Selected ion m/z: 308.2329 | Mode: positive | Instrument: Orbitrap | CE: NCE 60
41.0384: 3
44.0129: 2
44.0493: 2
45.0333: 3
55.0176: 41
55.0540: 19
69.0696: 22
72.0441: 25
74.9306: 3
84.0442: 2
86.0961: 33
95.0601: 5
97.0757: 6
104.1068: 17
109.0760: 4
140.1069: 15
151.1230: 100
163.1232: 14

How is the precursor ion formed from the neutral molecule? [M+H]+. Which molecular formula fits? C17H29N3O2. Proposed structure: N(C(=O)CCn1nc(C)c(CC(=C)C)c1C)C(CO)C(C)C.
